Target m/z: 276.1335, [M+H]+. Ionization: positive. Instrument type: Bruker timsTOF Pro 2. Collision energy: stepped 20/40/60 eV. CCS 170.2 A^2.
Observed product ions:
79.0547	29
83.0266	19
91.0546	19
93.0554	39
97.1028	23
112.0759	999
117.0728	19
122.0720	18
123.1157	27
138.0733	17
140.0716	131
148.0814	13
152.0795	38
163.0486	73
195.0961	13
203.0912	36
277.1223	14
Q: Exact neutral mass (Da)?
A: 275.1270
Q: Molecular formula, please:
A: C14H17N3O3
Q: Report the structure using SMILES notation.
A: n1oc(C2(C(=O)NC)CCC2)nc1-c1cc(C)oc1C
Q: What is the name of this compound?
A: 1-[3-(2,5-dimethylfuran-3-yl)-1,2,4-oxadiazol-5-yl]-N-methylcyclobutane-1-carboxamide
